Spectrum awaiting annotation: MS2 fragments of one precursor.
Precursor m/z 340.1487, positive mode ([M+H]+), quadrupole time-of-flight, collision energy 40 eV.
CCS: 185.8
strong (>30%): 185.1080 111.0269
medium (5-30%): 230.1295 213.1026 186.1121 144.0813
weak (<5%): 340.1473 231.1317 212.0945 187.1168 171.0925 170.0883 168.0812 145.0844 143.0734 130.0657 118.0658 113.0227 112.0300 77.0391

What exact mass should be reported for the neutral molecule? 339.1405. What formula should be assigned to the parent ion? C19H22N3OS+. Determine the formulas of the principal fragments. 230.1295 C13H16N3O+, 213.1026 C13H13N2O+, 185.1080 C12H13N2+, 111.0269 C6H7S+. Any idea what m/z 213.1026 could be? C13H13N2O+. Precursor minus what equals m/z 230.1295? C6H6S. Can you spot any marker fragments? 77.0391 = phenyl. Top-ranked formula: C19H21N3OS. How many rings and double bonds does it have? 11. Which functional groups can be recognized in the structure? amide; benzene ring; thiophene; pyrazole. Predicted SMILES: c1(CC(=O)NCCc2cccs2)c(C)nn(-c2ccccc2)c1C.
